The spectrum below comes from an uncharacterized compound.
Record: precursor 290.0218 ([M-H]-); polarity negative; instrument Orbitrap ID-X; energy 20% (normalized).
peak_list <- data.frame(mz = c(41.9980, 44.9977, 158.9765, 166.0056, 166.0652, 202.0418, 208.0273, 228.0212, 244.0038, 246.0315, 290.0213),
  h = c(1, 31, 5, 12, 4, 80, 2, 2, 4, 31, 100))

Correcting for [M-H]-, the parent compound comes out at 290.0218 + 1.0073 = 291.0291 Da.
Accurate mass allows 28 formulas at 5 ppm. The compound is C14H10ClNO4 (-2.6 ppm, 10 rings plus double bonds).
Assign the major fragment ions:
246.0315 C13H9ClNO2-, loss of carbon dioxide (CO2)
202.0418 C12H9ClN-, loss of C2O4
166.0652 C12H8N-, loss of C2HClO4
44.9977 CHO2-, loss of C13H8ClNO2
Compound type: Benzene and substituted derivatives / Benzoic acids and derivatives
Verdict: Lobenzarit, formula C14H10ClNO4, SMILES O=C(O)c1ccccc1Nc1cc(Cl)ccc1C(=O)O.
